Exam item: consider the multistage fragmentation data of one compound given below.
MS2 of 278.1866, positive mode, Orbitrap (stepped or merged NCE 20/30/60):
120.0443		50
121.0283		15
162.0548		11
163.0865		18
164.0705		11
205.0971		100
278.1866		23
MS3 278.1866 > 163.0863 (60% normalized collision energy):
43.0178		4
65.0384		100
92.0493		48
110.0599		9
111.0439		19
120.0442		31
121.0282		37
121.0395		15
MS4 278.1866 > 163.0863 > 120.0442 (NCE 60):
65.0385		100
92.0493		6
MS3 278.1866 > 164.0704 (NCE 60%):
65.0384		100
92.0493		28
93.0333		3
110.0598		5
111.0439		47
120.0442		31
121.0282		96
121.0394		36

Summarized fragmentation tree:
C15H24N3O2+ -(C6H13NO)-> C9H11N2O+ -(C2H5N)-> C7H6NO+
C15H24N3O2+ -(C6H14N2)-> C9H10NO2+
{"adduct": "[M+H]+", "formula": "C15H23N3O2", "class": "Benzene and substituted derivatives / Benzoic acids and derivatives", "smiles": "CCN(CC)CCNC(=O)c1ccc(NC(C)=O)cc1", "name": "N-Acetylprocainamide"}
